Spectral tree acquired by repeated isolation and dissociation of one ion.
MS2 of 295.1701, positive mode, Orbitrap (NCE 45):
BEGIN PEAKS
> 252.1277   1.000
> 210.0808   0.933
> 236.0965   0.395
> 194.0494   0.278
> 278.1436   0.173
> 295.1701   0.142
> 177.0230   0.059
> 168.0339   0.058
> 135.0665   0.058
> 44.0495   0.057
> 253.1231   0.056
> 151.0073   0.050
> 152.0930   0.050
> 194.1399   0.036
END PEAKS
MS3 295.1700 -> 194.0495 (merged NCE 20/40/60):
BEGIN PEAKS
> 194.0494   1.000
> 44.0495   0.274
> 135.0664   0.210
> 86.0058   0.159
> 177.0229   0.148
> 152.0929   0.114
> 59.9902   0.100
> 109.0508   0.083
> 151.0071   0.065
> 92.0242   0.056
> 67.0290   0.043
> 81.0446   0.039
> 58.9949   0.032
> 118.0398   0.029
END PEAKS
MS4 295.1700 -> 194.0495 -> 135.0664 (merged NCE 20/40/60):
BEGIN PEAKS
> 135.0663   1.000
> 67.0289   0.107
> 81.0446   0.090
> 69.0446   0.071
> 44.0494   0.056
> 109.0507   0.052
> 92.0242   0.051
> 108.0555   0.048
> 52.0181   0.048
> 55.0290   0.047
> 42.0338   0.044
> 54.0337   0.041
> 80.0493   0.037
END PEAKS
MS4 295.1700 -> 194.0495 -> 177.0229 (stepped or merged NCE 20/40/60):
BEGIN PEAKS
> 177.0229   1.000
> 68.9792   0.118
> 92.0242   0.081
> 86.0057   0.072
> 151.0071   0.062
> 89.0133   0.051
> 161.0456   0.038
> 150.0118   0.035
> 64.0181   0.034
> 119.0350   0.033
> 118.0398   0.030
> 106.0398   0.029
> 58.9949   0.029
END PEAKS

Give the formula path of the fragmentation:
C13H23N6S+ -(C6H15N)-> C7H8N5S+ -(CHNS)-> C6H7N4+
C13H23N6S+ -(C6H15N)-> C7H8N5S+ -(H3N)-> C7H5N4S+
- Which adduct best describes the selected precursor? [M+H]+
- Identify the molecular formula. C13H22N6S
- Assigned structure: CCCNc1nc(SCCC)nc2c1cnn2CCN
